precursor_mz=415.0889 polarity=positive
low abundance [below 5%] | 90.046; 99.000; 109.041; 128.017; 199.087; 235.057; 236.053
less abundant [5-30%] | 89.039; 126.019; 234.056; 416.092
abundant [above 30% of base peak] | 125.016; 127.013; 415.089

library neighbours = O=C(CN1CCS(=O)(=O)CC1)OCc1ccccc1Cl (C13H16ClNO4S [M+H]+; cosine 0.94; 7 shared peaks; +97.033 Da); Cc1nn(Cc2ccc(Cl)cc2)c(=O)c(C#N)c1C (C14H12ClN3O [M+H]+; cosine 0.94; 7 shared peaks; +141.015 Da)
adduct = [M+H]+
formula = C21H19ClN2O3S
fragments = 89.039 C7H5+
smiles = O=c1ccc(NS(=O)(=O)c2ccc3c(c2)CCC3)cn1Cc1ccccc1Cl
instrument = Bruker timsTOF Pro 2
collision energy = stepped 20/40/60 eV
ccs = 195.0
